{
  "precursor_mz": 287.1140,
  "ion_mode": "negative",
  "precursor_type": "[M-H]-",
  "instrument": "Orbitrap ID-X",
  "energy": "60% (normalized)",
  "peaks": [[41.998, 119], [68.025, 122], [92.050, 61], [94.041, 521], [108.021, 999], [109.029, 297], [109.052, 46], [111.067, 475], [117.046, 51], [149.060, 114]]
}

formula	C14H16N4O3
groups	amide; benzene ring
smiles	CC(NC(=O)C1Oc2ccccc2OC1C)c1ncn[nH]1
